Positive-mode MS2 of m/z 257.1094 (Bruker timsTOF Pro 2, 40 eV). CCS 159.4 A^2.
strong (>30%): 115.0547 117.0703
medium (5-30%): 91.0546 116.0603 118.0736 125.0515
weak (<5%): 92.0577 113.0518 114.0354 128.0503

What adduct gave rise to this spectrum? [M+H]+
Neutral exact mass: 256.1012
Report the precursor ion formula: C15H14FN2O+
Propose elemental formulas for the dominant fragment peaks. 117.0703 C9H9+, 115.0547 C9H7+, 91.0546 C7H7+
Note: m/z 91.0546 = C7H7+
Elemental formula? C15H13FN2O
Rings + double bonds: 10
Elucidated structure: O=C(Nc1ccncc1F)C1(c2ccccc2)CC1
